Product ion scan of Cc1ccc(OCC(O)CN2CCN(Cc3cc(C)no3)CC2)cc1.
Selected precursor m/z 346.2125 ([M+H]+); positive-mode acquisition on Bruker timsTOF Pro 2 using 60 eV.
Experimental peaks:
strong (>30%): 70.0652 91.0543 96.0445 97.0762 98.0839 99.0917
medium (5-30%): 68.0495 77.0384 82.0652 83.0606 84.0682 84.0809 85.0757 93.0693 94.0650 110.0599 111.0920 117.0699 119.0859 151.0877
